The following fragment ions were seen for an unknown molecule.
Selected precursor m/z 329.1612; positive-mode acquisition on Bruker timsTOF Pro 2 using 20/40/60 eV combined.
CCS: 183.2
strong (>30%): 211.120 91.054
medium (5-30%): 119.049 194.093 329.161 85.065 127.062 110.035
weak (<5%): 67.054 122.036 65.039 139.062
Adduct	[M+H]+
Neutral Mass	328.1535
Precursor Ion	C17H21N4O3+
Fragments	211.120 C9H15N4O2+, 194.093 C9H12N3O2+, 119.049 C8H7O+, 91.054 C7H7+, 85.065 C5H9O+
Formula	C17H20N4O3
Smiles	O=C(Nc1cnn(CC2CCCO2)c1)NC1COc2ccccc21
